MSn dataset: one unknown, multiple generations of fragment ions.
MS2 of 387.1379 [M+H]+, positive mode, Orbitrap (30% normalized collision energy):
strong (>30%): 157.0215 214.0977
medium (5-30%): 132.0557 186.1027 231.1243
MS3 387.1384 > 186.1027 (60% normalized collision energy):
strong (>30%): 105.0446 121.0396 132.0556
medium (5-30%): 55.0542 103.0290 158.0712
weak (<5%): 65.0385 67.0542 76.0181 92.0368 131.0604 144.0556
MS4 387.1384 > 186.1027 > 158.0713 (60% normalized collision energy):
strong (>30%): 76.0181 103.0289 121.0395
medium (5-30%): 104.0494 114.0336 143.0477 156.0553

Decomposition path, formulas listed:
C20H21ClFN4O+ -(C9H9ClFNO)-> C11H12N3+ -(C2H4)-> C9H8N3+
Formula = C20H20ClFN4O
Smiles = CC(NC(=O)C1CCN(c2ccc(C#N)cn2)CC1)c1ccc(Cl)c(F)c1
